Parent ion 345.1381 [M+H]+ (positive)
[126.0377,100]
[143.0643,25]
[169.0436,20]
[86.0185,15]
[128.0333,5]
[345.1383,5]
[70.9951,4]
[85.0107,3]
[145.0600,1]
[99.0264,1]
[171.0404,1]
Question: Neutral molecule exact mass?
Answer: 344.1307
Question: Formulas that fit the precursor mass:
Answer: C17H20N4O2S (+0.4 ppm), C11H23Cl2FN6O (+4.0 ppm), C11H25ClN4O4S (+6.7 ppm), C12H18ClFN8O (+9.3 ppm); 69 CHNOPSFCl formulas within 10 ppm
Question: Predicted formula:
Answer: C17H20N4O2S
Question: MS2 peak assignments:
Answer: 169.0436 C7H9N2OS+, 143.0643 C6H11N2S+, 126.0377 C6H8NS+
Question: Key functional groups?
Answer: nitrile; urea; benzene ring; thiazole
Question: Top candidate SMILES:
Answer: Cc1nc(CNC(=O)NCCOc2ccc(CC#N)cc2)sc1C
Question: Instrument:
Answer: Bruker timsTOF Pro 2
Question: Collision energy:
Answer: 20/40/60 eV combined
Question: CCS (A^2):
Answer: 173.7
